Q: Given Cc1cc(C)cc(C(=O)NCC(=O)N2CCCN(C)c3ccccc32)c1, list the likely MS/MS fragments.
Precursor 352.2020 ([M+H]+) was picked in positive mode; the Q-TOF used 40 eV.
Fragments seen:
30-100%:
133.065 [C9H9O+]; 163.124 [C10H15N2+]
5-30%:
105.070 [C8H9+]; 135.092 [C8H11N2+]; 148.100 [C9H12N2+]
0-5%:
79.055 [C6H7+]; 103.055 [C8H7+]; 119.061 [C7H7N2+]; 120.069 [C7H8N2+]; 203.118 [C12H15N2O+]
CCS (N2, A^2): 188.8
